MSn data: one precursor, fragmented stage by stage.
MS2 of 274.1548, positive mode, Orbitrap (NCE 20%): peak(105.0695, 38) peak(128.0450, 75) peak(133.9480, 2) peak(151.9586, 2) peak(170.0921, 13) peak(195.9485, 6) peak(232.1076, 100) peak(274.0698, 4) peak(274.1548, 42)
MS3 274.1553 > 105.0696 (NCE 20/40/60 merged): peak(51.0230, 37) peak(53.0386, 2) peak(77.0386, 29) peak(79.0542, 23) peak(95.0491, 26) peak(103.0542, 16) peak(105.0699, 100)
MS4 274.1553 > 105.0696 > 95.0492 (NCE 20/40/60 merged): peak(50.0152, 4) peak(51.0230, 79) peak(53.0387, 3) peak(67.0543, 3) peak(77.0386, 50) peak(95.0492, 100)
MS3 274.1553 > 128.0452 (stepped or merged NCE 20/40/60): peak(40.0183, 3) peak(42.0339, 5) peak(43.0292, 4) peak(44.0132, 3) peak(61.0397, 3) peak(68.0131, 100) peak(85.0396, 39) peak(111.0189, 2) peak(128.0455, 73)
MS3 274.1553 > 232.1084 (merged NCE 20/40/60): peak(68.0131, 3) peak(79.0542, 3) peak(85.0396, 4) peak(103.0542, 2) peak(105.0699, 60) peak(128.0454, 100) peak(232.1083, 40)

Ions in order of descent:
C15H20N3O2+ -(C7H11N3O2)-> C8H9+
C15H20N3O2+ -(C11H14)-> C4H6N3O2+
C15H20N3O2+ -(C3H6)-> C12H14N3O2+
Q: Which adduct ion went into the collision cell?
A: [M+H]+
Q: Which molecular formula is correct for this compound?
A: C15H19N3O2
Q: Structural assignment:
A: CC(Nc1cc(=O)n(C(C)C)c(=O)[nH]1)c1ccccc1
Q: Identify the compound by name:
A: Mavacamten
